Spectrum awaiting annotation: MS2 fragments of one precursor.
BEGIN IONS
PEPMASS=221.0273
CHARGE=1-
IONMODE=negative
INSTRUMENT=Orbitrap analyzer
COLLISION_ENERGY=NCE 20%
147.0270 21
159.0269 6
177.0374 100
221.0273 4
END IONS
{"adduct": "[M-H]-", "neutral_mass": "222.0351", "precursor_ion": "C11H9O3S-", "neutral_losses": "CO2 (carbon dioxide) to 177.0374", "formula": "C11H10O3S", "rdbe": "7", "smiles": "COCc1c(C(=O)O)sc2ccccc12"}
